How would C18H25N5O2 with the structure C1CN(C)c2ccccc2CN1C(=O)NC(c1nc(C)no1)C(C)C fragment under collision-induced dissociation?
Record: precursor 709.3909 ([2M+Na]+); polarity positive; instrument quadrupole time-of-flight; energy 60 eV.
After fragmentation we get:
m/z 185.1047:100 204.0768:17 282.1577:8
Collision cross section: 258.7
